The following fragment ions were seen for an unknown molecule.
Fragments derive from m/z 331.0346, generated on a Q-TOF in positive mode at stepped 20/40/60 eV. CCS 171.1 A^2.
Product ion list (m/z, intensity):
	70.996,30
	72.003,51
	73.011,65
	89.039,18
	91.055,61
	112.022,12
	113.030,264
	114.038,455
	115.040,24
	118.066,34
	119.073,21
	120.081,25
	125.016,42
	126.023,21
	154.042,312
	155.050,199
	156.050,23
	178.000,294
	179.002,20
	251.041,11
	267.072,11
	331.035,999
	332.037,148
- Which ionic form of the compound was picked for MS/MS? [M+H]+
- Precursor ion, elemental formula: C13H16ClN2O2S2+
- Lost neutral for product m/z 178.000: C8H8ClN
- Notable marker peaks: 125.016 = chlorobenzyl
- What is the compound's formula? C13H15ClN2O2S2
- Calc. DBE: 7
- Assigned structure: Cc1nc(C)c(S(=O)(=O)N(C)c2ccc(C)c(Cl)c2)s1
- Name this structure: N-(3-chloro-4-methylphenyl)-N,2,4-trimethyl-1,3-thiazole-5-sulfonamide
